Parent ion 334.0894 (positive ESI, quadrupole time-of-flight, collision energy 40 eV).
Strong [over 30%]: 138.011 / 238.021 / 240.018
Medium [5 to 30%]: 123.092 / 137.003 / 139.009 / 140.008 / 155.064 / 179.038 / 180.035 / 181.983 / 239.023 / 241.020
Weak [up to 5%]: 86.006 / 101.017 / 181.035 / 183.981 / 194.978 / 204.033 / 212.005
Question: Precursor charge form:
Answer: [M+H]+
Question: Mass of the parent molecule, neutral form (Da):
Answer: 333.0815
Question: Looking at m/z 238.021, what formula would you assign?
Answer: C10H9ClN3S+
Question: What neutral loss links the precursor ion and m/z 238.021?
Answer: C5H8N2
Question: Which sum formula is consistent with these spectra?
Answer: C15H16ClN5S
Question: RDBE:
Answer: 10
Question: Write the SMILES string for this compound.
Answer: Cc1cc(C)n(CCSc2nnc(-c3ccc(Cl)cc3)[nH]2)n1
Question: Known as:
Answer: 3-(4-chlorophenyl)-5-{[2-(3,5-dimethyl-1H-pyrazol-1-yl)ethyl]sulfanyl}-4H-1,2,4-triazole
